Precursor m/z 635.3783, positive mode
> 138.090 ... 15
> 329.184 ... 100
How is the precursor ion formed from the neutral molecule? [2M+Na]+
Which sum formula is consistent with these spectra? C17H26N2O3
Note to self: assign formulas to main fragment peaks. 329.184 C17H26N2NaO3+; 138.090 C6H13NNaO+
What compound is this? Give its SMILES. C1CN(C(=O)NCc2ccc(OCC)c(C)c2)C(C)(CO)C1
Instrument: Bruker timsTOF Pro 2
CE: 40 eV
CCS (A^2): 244.9
